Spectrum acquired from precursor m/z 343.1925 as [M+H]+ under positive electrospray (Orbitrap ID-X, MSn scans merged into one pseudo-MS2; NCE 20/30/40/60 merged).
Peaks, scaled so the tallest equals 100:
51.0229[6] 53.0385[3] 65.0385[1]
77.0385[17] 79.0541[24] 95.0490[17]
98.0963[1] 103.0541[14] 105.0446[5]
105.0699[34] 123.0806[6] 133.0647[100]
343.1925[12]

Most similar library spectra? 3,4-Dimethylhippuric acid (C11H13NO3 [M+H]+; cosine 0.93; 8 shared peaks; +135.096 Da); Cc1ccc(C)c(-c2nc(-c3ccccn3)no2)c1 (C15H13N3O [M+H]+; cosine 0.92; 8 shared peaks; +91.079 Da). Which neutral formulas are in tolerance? C19H31FS2 (+0.3 ppm), C19H23FN4O (-1.1 ppm), C18H27FO5 (+2.8 ppm), C21H27ClN2 (-3.1 ppm); 21 CHNOPSFCl formulas within 5 ppm. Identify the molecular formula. C19H23FN4O. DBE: 10. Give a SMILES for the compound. c1(C)ccc(C(=O)NCC2CCN(c3ncc(F)cn3)CC2)c(C)c1.
